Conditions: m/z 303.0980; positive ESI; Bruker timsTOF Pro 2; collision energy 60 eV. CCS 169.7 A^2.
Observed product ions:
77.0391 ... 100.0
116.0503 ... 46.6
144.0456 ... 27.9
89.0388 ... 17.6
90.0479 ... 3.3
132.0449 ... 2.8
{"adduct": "[M+H]+", "formula": "C15H14N2O5", "name": "4-(3-phenyl-1,2-oxazole-5-carbonyl)morpholine-2-carboxylic acid", "smiles": "O=C(O)C1CN(C(=O)c2cc(-c3ccccc3)no2)CCO1"}
